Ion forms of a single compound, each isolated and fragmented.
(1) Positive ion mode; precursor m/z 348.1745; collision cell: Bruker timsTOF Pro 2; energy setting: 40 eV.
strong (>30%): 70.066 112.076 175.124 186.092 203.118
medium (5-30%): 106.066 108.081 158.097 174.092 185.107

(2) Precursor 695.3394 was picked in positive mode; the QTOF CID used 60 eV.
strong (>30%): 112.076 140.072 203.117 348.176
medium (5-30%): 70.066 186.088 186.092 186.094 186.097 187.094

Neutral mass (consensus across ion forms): 347.1672 from 348.1745 as [M+H]+; 347.1661 from 695.3394 as [2M+H]+
- Molecular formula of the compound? C18H25N3O2S
- Assign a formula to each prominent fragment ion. from the [2M+H]+ precursor, 203.117 C12H15N2O+; 186.092 C12H12NO+; 140.072 C7H10NO2+; 112.076 C6H10NO+; 70.066 C4H8N+
- Translate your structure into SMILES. CC(=O)N1CCCC1C(=O)Nc1cccc(CN2CCSCC2)c1
- State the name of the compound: 1-acetyl-N-{3-[(thiomorpholin-4-yl)methyl]phenyl}pyrrolidine-2-carboxamide
